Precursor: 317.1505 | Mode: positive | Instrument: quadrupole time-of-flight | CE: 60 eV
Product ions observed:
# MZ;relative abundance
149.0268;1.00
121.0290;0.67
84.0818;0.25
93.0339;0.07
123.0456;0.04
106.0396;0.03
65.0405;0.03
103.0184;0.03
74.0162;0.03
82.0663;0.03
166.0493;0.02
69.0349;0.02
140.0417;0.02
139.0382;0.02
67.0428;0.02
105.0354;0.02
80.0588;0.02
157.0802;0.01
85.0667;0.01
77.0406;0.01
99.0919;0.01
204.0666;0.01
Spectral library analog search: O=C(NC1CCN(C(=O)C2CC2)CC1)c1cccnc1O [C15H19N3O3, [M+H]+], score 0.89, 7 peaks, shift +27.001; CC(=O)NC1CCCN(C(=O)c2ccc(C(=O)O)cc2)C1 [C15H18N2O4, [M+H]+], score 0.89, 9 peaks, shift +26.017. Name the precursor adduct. [M+H]+. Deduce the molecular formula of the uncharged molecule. C17H20N2O4. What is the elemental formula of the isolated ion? C17H21N2O4+. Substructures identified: carboxylic acid, amide, benzene ring, piperidine. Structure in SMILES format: O=C(O)c1ccc(C(=O)NC2CCN(C(=O)C3CC3)CC2)cc1.
